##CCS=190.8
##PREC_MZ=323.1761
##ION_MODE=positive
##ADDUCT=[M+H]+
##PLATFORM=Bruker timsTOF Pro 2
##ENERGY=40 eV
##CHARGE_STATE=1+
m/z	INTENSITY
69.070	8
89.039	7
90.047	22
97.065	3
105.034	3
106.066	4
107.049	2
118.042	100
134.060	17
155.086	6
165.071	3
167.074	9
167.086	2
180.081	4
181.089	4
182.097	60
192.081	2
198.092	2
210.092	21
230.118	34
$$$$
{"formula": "C20H22N2O2", "smiles": "N(C(=O)c1ccc(CNC(=O)C2CCCC2)cc1)c1ccccc1"}
